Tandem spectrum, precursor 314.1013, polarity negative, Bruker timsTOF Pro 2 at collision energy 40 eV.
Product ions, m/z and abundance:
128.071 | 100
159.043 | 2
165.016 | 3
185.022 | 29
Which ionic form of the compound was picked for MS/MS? [M-H]-. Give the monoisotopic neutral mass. 315.1082. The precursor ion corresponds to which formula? C15H15F3NO3-. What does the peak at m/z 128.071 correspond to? C6H10NO2-. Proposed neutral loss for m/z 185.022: C6H11NO2. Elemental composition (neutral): C15H16F3NO3. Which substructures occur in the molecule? carboxylic acid, amide, benzene ring, piperidine, trifluoromethyl. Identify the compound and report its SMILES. c1cc(CC(=O)N2CCCC(C(=O)O)C2)ccc1C(F)(F)F.
